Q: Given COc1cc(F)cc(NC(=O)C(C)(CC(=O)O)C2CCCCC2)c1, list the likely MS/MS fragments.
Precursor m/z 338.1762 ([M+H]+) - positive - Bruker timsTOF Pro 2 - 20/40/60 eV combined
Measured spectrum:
81.070 7
109.102 36
110.040 3
125.040 4
133.102 5
140.051 4
142.067 33
151.112 6
168.046 8
169.123 3
292.172 100
320.166 43
CCS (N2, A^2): 182.3
